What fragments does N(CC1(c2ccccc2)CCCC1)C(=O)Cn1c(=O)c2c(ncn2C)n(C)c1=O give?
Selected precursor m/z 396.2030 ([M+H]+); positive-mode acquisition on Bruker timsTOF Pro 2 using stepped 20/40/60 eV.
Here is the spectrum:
{108.0564, 2}; {122.0719, 3}; {136.0514, 4}; {138.0670, 2}; {165.0781, 7} C7H9N4O+; {193.0735, 100} C8H9N4O2+; {221.0679, 49} C9H9N4O3+; {396.2048, 9} C21H26N5O3+
